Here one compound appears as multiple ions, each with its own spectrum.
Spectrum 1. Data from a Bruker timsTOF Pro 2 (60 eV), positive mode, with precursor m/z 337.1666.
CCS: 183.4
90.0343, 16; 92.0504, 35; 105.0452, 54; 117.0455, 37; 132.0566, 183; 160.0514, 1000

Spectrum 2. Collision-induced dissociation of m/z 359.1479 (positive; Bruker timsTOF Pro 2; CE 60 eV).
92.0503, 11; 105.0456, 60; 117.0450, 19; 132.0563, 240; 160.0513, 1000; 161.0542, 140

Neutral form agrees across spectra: 336.1593 from 337.1666 as [M+H]+, 336.1587 from 359.1479 as [M+Na]+.
Formula: C19H20N4O2
Fragments: from the [M+H]+ precursor, 160.0514 C8H6N3O+; 132.0566 C7H6N3+; 117.0455 C7H5N2+; 105.0452 C6H5N2+; 92.0504 C6H6N+
Smiles: O=C(Nc1nc2ccccc2n1C1CCCC1)c1cc(C2CC2)on1
